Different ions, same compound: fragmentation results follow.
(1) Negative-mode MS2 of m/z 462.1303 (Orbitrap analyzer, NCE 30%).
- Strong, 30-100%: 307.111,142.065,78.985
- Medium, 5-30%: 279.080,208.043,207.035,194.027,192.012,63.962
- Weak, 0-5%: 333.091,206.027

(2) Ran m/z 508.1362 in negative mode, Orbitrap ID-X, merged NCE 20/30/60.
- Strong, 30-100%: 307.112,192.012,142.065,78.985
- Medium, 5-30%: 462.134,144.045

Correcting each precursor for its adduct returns 463.1376 from 462.1303 as [M-H]-; 463.1380 from 508.1362 as [M+HCOO]-.
1. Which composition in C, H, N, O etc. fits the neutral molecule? C22H23F2N3O4S
2. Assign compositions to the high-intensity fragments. from the [M+HCOO]- precursor, 307.112 C15H19N2O3S-; 78.985 CH3O2S-
3. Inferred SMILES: CCN(CC)C(=O)Cn1cc(S(=O)(=O)CC(=O)Nc2ccc(F)cc2F)c2ccccc21
